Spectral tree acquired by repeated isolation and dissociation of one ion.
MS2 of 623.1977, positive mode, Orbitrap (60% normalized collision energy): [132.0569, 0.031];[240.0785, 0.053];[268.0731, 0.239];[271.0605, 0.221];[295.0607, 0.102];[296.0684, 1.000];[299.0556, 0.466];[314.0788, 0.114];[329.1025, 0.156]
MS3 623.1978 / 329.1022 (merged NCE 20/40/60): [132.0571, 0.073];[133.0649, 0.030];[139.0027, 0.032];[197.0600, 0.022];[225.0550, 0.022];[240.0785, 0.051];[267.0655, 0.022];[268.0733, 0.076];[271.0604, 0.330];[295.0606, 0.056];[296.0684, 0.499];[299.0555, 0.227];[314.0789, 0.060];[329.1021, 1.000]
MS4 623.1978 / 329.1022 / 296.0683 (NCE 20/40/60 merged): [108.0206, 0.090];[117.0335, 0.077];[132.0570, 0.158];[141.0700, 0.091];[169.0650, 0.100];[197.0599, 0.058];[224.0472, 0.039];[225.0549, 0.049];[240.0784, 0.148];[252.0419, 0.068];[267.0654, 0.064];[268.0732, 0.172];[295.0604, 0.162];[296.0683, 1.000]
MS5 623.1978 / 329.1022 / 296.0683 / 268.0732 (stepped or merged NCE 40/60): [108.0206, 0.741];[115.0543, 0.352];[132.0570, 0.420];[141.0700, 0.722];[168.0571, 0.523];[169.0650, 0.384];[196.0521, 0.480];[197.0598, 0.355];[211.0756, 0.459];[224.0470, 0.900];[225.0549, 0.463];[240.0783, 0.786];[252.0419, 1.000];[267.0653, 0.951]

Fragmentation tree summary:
C29H35O15+, minus C11H18O9 gives C18H17O6+, minus CH5O gives C17H12O5+, minus CO gives C16H12O4+
Question: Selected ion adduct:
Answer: [M+H]+
Question: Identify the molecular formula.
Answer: C29H34O15
Question: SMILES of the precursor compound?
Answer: COc1ccc(-c2coc3c(OC)c(OC)cc(OC4OC(CO)C(O)C(O)C4OC4OCC(O)C(O)C4O)c3c2=O)cc1
